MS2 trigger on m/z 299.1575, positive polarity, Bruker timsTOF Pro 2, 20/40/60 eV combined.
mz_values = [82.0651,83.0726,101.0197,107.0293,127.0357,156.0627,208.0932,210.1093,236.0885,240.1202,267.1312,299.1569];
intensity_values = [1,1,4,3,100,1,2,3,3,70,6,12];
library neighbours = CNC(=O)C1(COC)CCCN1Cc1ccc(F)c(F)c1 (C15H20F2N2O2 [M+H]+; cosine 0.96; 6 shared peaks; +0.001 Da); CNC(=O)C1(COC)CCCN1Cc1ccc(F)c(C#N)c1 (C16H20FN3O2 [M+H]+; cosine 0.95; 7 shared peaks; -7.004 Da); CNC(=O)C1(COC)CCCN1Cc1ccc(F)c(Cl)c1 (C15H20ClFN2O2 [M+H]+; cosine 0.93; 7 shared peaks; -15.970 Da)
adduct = [M+H]+
formula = C15H20F2N2O2
fragments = 267.1312 C14H17F2N2O+; 240.1202 C13H16F2NO+; 127.0357 C7H5F2+; 107.0293 C7H4F+
rdbe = 6
smiles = CNC(=O)C1(COC)CCCN1Cc1cc(F)ccc1F
